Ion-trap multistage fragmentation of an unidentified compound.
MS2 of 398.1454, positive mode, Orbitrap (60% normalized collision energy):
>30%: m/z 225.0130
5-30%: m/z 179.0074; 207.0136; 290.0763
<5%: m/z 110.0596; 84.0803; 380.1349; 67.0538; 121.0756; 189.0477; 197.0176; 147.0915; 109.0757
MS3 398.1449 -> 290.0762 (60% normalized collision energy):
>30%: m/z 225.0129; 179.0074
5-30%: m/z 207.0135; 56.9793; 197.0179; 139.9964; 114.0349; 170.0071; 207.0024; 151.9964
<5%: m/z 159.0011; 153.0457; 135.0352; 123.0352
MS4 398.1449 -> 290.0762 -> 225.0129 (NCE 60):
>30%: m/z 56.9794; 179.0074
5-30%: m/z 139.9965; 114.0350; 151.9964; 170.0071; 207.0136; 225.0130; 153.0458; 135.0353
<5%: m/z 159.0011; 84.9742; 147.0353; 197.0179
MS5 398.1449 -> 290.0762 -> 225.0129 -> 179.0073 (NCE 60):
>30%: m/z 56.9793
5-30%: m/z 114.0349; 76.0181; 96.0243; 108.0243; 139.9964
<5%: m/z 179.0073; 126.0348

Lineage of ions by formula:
C20H21FN5OS+ -(C6H8N2)-> C14H13FN3OS+ -(C2H8FN)-> C12H5N2OS+
- What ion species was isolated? [M+H]+
- Based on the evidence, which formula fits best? C20H20FN5OS
- Report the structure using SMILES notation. Cc1cccc(NCC2CCCN2C(=O)c2csc(-c3ncccc3F)n2)n1
